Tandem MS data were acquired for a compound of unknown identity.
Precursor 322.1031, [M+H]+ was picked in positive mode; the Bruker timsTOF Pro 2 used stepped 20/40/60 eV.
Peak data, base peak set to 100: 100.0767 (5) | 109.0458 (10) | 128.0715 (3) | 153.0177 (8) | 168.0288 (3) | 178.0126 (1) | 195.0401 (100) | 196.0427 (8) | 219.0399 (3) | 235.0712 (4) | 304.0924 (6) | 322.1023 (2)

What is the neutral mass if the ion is [M+H]+? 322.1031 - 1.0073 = 321.0958 Da.
Taking C15H16FN3O2S from the 63 candidates at 10 ppm (+3.4 ppm error, RDBE 9).
Can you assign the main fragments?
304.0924 C15H15FN3OS+, loss of water (H2O)
235.0712 C12H12FN2S+, loss of C3H5NO2
195.0401 C9H8FN2S+, loss of C6H9NO2
109.0458 C7H6F+, loss of C8H11N3O2S; fluorobenzyl
100.0767 C5H10NO+, loss of C10H7FN2OS
Bond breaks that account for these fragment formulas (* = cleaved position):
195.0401 *Nc1nc(-c2ccc(F)cc2)cs1
100.0767 *C(C)(C)NC(C)=O
So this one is 2-acetamido-N-[4-(4-fluorophenyl)-1,3-thiazol-2-yl]-2-methylpropanamide, C15H16FN3O2S, with SMILES CC(=O)NC(C)(C)C(=O)Nc1nc(-c2ccc(F)cc2)cs1.
